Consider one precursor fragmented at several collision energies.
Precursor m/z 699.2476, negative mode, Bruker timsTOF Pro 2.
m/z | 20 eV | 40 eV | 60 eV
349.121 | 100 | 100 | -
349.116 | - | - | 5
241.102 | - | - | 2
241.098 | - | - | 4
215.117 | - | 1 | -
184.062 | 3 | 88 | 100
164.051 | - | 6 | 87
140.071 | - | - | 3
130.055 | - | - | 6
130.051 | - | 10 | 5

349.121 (C17H18FN2O5-) is most intense at low collision energy but is overtaken by 184.062 (C8H10NO4-) at high collision energy.
Adduct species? [2M-H]-. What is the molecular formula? C17H19FN2O5. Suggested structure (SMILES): O=C(O)C1CN(C(=O)CCN2C(=O)CCc3cc(F)ccc32)CCO1.
